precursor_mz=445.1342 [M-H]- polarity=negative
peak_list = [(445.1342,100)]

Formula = C24H22N4O3S
Smiles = c1cc(CNC(=O)c2ccc(NC(C)=O)cc2)cc2c1N(CC)C(=O)c1cccnc1S2
Name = 4-ACETAMIDO-N-[(6-ETHYL-5-OXO-5,6-DIHYDROPYRIDO[2,3-B][1,5]BENZOTHIAZEPIN-9-YL)METHYL]BENZAMIDE
Instrument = Orbitrap ID-X
Collision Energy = NCE 20%
